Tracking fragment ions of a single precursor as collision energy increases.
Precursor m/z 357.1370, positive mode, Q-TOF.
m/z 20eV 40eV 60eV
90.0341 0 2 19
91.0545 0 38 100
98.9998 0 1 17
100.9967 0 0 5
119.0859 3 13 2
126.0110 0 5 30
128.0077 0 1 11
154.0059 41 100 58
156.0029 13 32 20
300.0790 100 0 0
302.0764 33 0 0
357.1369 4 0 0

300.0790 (C17H15ClNO2+) rules the low-energy spectrum, and 91.0545 (C7H7+) rules the high-energy one.
adduct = [M+H]+
fragments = 300.0790 C17H15ClNO2+; 154.0059 C7H5ClNO+; 126.0110 C6H5ClN+; 119.0859 C9H11+; 91.0545 C7H7+; 90.0341 C6H4N+
formula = C20H21ClN2O2
smiles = CCC(C(=O)Nc1ccc(C(=O)NC2CC2)c(Cl)c1)c1ccccc1
